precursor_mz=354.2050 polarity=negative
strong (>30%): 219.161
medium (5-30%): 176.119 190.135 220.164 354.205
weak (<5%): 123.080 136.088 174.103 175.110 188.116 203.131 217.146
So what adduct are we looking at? [M-H]-. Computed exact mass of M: 355.2121. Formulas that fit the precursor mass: C20H28F3NO (-0.1 ppm), C18H25N7O (+0.6 ppm), C14H30FN3O6 (+1.2 ppm), C16H35FNO2PS (+3.6 ppm), C11H30N7O4P (+7.3 ppm); 35 CHNOPSFCl formulas within 10 ppm. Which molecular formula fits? C18H25N7O. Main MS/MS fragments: 219.161 C12H19N4-; 190.135 C11H16N3-; 176.119 C10H14N3-. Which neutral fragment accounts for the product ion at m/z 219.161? C6H5N3O. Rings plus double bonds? 10. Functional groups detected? amide, pyrrolidine. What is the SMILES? CNc1cnc(C(=O)N2CC(c3nc(C(C)C)n[nH]3)C(C3CC3)C2)cn1. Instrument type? Bruker timsTOF Pro 2. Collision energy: 40 eV. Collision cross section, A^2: 198.9.
